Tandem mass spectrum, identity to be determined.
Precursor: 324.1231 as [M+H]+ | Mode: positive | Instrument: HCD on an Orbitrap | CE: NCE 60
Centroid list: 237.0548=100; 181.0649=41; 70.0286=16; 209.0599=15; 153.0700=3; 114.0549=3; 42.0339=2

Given [M+H]+, one obtains M = 324.1231 - 1.0073 = 323.1158 Da.
Only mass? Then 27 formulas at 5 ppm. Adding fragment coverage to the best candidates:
C10H19FN5O4P -0.1 ppm, 100%
C19H17NO4 +0.2 ppm, 100%
C9H15F2N7O4 +1.4 ppm, 100%
C13H18N5O3P +3.4 ppm, 100%
C12H14FN7O3 +5.0 ppm, 100%
Coverage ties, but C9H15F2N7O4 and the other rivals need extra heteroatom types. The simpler C19H17NO4 is right (+0.2 ppm; RDBE 12).
Main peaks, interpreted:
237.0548 C15H9O3+, loss of morpholine (C4H9NO)
209.0599 C14H9O2+, loss of C5H9NO2
181.0649 C13H9O+, loss of C6H9NO3
70.0286 C3H4NO+, loss of C16H14O3
Structural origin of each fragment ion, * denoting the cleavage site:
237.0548 *C(=O)c1c(-c2ccccc2)oc2ccc(O)cc12
209.0599 *c1c(-c2ccccc2)oc2ccc(O)cc12
Pretty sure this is O=C(c1c(-c2ccccc2)oc2ccc(O)cc12)N1CCOCC1 - formula checks out as C19H17NO4.
